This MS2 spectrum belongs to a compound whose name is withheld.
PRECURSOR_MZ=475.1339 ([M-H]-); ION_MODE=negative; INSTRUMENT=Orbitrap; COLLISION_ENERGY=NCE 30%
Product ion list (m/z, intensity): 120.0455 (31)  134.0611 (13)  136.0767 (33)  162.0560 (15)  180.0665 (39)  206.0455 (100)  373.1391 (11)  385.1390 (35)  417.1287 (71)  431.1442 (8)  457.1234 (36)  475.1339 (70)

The [M-H]- assignment implies a neutral mass of 475.1339 + 1.0073 = 476.1412 Da.
Within 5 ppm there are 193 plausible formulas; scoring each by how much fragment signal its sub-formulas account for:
C15H20F3N10O3P +0.5 ppm, 100%
C15H21FN8O9 -0.8 ppm, 100%
C20H30Cl2N4O3S -0.8 ppm, 100%
C22H24N2O10 -4.0 ppm, 100%
Result: C22H24N2O10 (-4.0 ppm, RDBE 12). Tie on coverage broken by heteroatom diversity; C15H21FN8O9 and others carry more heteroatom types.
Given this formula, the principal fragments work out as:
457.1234 C22H21N2O9-, loss of water (H2O)
417.1287 C20H21N2O8-, loss of C2H2O2
385.1390 C20H21N2O6-, loss of C2H2O4
206.0455 C10H8NO4-, loss of C12H15NO6
180.0665 C9H10NO3-, loss of C13H13NO7
136.0767 C8H10NO-, loss of C14H13NO9
120.0455 C7H6NO-, loss of C15H17NO9
The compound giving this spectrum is BAPTA, C22H24N2O10, SMILES O=C(O)CN(CC(=O)O)c1ccccc1OCCOc1ccccc1N(CC(=O)O)CC(=O)O.
Into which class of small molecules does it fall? Carboxylic acids and derivatives / Tetracarboxylic acids and derivatives
